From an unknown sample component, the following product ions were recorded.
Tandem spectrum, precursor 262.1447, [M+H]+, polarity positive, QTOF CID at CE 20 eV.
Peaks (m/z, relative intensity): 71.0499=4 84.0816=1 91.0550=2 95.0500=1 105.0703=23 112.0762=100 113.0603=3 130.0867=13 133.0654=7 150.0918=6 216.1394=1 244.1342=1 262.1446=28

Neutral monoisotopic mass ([M+H]+): 262.1447 - 1.0073 = 261.1374 Da
Formula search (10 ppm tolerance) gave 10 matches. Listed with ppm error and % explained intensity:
C8H19N7OS +0.9 ppm, 76%
C15H19NO3 +3.6 ppm, 95%
C9H20N5O2P +7.5 ppm, 91%
C8H16FN7O2 +9.5 ppm, 94%
Candidate C15H19NO3 preferred (+3.6 ppm, RDBE 7); candidates such as C8H16FN7O2 achieve the same coverage only with more heteroatom kinds.
Formulas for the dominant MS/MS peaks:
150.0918 C9H12NO+, loss of C6H8O2
133.0654 C9H9O+, loss of C6H11NO2
130.0867 C6H12NO2+, loss of C9H8O
113.0603 C6H9O2+, loss of C9H11NO
112.0762 C6H10NO+, loss of C9H10O2
105.0703 C8H9+, loss of C7H11NO3
71.0499 C4H7O+, loss of C11H13NO2
Compound: O=C(O)CC1CC(NC(=O)CCc2ccccc2)C1; Formula: C15H19NO3
